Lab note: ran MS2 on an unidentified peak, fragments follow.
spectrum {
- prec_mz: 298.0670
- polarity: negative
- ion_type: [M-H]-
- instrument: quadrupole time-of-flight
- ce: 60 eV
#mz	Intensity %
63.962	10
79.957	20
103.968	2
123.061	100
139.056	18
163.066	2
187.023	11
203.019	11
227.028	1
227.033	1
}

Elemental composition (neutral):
C12H14FN3O3S
Functional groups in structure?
aniline nitrogen; sulfonamide; benzene ring; aryl fluoride
Write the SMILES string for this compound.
CCc1nonc1NS(=O)(=O)c1cc(C)c(F)c(C)c1
